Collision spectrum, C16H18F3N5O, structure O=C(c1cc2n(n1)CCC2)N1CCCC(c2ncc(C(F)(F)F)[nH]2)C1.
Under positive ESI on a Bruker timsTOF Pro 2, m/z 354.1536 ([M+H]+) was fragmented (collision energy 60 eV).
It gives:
peak_mz = [77.0390, 135.0557]
ab = [10, 100]
label = ["", "C7H7N2O+"]
CCS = 178.7
